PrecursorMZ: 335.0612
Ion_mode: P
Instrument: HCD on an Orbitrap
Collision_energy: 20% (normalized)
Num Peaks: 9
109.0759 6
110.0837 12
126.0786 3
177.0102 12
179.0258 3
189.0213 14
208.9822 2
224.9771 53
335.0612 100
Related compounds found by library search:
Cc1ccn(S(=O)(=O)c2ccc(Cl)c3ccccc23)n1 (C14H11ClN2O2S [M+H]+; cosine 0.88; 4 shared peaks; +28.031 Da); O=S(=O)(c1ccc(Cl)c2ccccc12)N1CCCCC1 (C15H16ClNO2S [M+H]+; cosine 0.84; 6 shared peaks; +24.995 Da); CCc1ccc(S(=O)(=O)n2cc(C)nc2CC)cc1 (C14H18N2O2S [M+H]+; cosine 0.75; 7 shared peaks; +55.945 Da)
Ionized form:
[M+H]+
Chemical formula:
C16H15ClN2O2S
Canonical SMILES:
c1cc(S(=O)(=O)n2cc(C)nc2CC)c2ccccc2c1Cl
Proposed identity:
1-[(4-chloro-1-naphthyl)sulfonyl]-2-ethyl-4-methyl-1H-imidazole
